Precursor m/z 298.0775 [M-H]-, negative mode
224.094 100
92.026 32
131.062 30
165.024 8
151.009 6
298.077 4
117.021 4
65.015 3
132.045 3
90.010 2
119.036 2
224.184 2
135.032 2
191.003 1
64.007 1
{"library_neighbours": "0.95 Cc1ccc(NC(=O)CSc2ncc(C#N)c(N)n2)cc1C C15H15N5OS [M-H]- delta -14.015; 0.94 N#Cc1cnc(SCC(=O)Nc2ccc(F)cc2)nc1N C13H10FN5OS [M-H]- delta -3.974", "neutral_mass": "299.0841", "formula": "C14H13N5OS", "precursor_ion": "C14H12N5OS-", "groups": "amide, nitrile, thioether, benzene ring, pyrimidine", "smiles": "c1c(C)cccc1NC(=O)CSc1ncc(C#N)c(N)n1", "instrument": "Bruker timsTOF Pro 2", "collision_energy": "stepped 20/40/60 eV", "ccs": "167.5"}
